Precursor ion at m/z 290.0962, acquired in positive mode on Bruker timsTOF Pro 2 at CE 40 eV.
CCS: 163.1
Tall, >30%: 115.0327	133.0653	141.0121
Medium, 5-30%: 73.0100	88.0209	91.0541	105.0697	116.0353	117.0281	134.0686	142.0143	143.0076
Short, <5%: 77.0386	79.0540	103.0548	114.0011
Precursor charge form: [M+H]+. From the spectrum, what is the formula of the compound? C14H15N3O2S. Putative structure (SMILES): Cc1cnc(NC(=O)NC2c3ccccc3CC2O)s1.
